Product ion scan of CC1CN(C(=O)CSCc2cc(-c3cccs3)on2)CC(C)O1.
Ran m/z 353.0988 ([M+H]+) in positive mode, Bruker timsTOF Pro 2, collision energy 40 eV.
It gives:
97.011   965
98.097   235
102.038   65
110.991   196
114.092   162
116.108   267
121.011   158
128.108   357
136.022   999
154.999   567
156.995   57
164.017   169
164.984   97
165.024   85
182.010   95
191.994   370
195.989   123
210.005   846
212.001   100
237.999   59
CCS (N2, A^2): 184.6
